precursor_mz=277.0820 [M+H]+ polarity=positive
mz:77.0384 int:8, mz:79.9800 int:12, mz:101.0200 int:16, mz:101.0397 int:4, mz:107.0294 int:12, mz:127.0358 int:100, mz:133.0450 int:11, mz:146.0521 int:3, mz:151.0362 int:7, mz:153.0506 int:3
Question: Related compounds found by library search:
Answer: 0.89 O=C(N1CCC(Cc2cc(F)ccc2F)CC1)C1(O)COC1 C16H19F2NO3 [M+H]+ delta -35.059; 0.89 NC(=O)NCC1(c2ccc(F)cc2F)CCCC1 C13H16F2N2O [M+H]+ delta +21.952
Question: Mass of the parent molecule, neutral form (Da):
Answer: 276.0744
Question: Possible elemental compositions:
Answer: C11H14F2N2O2S (+1.2 ppm), C6H18ClN4O4P (-2.5 ppm), C7H14F2N2O7 (-7.9 ppm); 38 CHNOPSFCl formulas within 10 ppm
Question: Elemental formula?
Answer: C11H14F2N2O2S
Question: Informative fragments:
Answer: 77.0384 = phenyl
Question: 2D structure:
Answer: NS(=O)(=O)N1CCCC(c2cc(F)ccc2F)C1
Question: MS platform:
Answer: Bruker timsTOF Pro 2
Question: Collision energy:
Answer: 60 eV
Question: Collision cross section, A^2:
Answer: 160.1
